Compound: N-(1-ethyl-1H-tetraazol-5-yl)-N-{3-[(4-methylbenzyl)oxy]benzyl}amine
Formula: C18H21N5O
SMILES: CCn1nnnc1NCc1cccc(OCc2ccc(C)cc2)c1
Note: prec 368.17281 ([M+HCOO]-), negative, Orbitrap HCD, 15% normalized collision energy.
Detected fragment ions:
strong (>30%): 44.99775 322.16701 [C18H20N5O-]
medium (5-30%): 42.00932 218.10422 [C10H12N5O-]
